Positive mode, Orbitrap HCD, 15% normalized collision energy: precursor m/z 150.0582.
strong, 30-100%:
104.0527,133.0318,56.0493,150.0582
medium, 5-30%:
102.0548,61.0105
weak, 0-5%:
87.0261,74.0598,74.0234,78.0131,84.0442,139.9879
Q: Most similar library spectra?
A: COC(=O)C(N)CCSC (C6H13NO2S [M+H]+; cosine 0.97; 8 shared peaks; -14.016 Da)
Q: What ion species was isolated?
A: [M+H]+
Q: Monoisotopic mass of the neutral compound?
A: 149.0510
Q: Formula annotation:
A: C5H11NO2S
Q: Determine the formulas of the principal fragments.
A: 133.0318 C5H9O2S+, 104.0527 C4H10NS+, 102.0548 C4H8NO2+, 87.0261 C4H7S+, 74.0598 C3H8NO+, 61.0105 C2H5S+, 56.0493 C3H6N+
Q: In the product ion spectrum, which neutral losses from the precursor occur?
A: H3N (ammonia) to 133.0318, CH2O2 (formic acid (or H2O + CO)) to 104.0527, CH4S (methanethiol) to 102.0548
Q: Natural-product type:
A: Amino acids and Peptides > Small peptides > Aminoacids
Q: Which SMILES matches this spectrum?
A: CSCCC(N)C(=O)O
Q: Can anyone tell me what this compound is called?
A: methionine
Q: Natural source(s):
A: Caenorhabditis elegans, Homo sapiens and 20 more
